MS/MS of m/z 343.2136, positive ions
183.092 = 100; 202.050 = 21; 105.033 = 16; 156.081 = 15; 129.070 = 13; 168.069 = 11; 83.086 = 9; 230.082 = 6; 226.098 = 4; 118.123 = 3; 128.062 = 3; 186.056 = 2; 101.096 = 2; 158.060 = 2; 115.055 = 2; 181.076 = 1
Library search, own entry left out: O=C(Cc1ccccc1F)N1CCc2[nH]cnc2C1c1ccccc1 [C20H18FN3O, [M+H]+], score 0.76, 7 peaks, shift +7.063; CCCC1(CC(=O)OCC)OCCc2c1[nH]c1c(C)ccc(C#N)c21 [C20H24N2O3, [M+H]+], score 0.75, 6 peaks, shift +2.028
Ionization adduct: [M+H]+
Formula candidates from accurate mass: C19H26N4O2 (+2.2 ppm), C9H24F2N10O2 (+3.4 ppm), C16H30N4O2S (-7.7 ppm), C13H31ClN4O4 (+8.6 ppm), C17H25F3N4 (+9.3 ppm); 33 CHNOPSFCl formulas within 10 ppm
Which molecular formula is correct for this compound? C19H26N4O2
Peak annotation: 183.092 C12H11N2+, 168.069 C11H8N2+, 83.086 C6H11+
What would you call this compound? 3-(1-hydroxy-2-methylpentan-2-yl)-1-{1-[4-(pyrimidin-5-yl)phenyl]ethyl}urea
Please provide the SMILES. CCCC(C)(CO)NC(=O)NC(C)c1ccc(-c2cncnc2)cc1
Which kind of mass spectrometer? Bruker timsTOF Pro 2
Which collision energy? 40 eV
CCS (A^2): 186.8
